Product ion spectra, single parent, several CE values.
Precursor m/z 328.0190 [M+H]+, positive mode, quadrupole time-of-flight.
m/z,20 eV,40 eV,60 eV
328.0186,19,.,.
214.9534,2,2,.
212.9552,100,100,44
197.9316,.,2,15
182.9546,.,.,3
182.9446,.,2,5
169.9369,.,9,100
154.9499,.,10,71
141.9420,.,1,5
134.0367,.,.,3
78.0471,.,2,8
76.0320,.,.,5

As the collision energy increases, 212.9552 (C8H6BrO2+) gives way to 169.9369 (C6H3BrO+) as the dominant ion.
Note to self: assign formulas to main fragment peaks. 212.9552 C8H6BrO2+; 197.9316 C7H3BrO2+; 169.9369 C6H3BrO+; 154.9499 C6H4Br+. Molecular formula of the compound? C13H14BrNO4. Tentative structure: COc1cc(Br)ccc1C(=O)N1CCC(C(=O)O)C1.
